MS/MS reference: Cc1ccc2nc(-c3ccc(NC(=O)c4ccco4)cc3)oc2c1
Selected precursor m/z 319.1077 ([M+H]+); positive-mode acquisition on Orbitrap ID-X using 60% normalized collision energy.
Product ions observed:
79.0540 42
95.0125 88
95.0488 10
107.0489 35
198.0913 13
223.0866 18
224.0945 12
225.1024 8
226.0863 100
251.0816 29
319.1077 9
